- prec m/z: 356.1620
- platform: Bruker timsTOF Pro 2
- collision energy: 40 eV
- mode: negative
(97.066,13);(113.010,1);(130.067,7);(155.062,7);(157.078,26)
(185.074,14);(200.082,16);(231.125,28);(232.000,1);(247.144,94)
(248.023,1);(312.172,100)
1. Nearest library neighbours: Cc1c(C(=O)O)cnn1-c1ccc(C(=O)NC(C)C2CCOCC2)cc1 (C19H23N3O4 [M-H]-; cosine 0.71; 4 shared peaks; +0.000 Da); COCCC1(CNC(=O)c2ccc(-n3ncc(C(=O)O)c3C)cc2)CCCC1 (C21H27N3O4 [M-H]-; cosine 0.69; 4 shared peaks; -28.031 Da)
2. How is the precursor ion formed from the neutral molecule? [M-H]-
3. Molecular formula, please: C19H23N3O4
4. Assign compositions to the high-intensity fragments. 312.172 C18H22N3O2-, 185.074 C11H9N2O-, 157.078 C10H9N2-, 155.062 C10H7N2-, 130.067 C9H8N-, 97.066 C6H9O-
5. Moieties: carboxylic acid; amide; alcohol; benzene ring; pyrazole
6. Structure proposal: c1nn(-c2ccc(C(=O)NCC3CCCCC3O)cc2)c(C)c1C(=O)O
